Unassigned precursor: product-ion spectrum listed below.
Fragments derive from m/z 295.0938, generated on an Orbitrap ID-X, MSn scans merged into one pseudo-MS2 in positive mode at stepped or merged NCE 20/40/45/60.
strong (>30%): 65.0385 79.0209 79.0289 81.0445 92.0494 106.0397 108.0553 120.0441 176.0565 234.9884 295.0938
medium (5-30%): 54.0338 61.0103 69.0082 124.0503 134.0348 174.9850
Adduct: [M+H-H2O]+
Formula: C14H12N6O3
Smiles: Nc1nc(=O)c2nc(CNc3ccc(C(=O)O)cc3)cnc2[nH]1
